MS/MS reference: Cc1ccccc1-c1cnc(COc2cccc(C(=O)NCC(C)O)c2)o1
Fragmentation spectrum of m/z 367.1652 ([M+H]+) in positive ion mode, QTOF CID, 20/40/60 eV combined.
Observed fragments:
Large [30-100%]:
117.071	292.098	172.076
Medium [5-30%]:
115.055	367.166	310.108	349.156	91.055	119.050
Small [0-5%]:
264.102
Ion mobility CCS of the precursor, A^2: 192.7
